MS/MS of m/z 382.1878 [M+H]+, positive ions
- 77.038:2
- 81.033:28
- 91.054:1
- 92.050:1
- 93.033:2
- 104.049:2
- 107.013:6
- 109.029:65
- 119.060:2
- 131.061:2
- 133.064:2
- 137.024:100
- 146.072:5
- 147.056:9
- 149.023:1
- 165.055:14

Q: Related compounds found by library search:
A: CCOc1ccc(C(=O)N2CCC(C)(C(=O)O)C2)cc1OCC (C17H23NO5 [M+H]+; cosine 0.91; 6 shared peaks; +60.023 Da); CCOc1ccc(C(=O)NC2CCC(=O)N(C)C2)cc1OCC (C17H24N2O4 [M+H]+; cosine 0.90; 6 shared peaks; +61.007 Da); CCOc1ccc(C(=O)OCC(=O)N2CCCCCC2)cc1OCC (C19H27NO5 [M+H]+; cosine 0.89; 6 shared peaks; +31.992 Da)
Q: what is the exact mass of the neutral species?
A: 381.1801
Q: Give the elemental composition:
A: C20H23N5O3
Q: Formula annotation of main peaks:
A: 165.055 C9H9O3+
Q: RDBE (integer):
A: 12
Q: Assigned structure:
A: CCCOc1ccc(C(=O)Nc2cc(-n3cnnn3)ccc2C)cc1OCC
Q: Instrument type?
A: Bruker timsTOF Pro 2
Q: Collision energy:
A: 60 eV
Q: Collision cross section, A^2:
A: 211.6
